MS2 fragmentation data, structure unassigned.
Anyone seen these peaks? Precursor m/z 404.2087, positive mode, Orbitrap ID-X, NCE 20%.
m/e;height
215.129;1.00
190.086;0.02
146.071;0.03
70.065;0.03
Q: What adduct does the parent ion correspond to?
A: [M+H]+
Q: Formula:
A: C23H25N5O2
Q: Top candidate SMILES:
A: Cc1cc(C)cc(C(=O)NCC(=O)N2CCCC2c2nc(-c3ccccc3)n[nH]2)c1
